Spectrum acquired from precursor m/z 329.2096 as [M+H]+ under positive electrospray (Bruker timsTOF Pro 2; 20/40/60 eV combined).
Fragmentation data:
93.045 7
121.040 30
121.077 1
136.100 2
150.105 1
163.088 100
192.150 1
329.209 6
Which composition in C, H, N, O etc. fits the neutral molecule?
C17H24N6O
Molecular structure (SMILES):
CC(C)Nc1ccc(C(=O)N2CCC(Cn3ccnn3)CC2)cn1
